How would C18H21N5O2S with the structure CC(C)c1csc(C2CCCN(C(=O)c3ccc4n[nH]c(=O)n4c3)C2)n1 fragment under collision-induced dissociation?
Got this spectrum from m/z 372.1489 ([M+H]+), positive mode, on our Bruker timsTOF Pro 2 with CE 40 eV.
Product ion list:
n;m/z;intensidad
1;162.0304;1.00
2;194.1005;0.71
3;134.0356;0.14
4;211.1268;0.09
5;179.0770;0.05
6;372.1491;0.04
7;196.0960;0.04
8;182.1005;0.03
9;128.0533;0.03
10;106.0293;0.03
11;78.0344;0.03
12;152.0533;0.02
13;237.1059;0.02
14;154.0697;0.02
